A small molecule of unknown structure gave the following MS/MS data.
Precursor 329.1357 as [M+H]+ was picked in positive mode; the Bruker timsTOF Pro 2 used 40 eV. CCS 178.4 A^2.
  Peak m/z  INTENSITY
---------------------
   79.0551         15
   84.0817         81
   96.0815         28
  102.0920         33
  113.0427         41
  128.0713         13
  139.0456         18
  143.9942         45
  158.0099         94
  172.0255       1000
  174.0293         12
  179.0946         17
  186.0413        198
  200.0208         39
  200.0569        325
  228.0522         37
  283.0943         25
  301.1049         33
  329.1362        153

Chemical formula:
C15H24N2O2S2
SMILES:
CCSc1nc(C)c(C(CC)C(=O)N2CCCC(O)C2)s1
